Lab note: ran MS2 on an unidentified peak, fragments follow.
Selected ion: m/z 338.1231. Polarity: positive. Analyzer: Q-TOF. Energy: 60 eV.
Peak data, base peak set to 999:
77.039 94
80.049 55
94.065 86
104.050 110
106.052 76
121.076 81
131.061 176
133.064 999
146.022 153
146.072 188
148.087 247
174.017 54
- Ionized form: [M+H]+
- Formula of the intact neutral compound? C15H14F3N5O
- Output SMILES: Nc1ccc(C2CCCN2C(=O)c2ccncc2C(F)(F)F)nn1
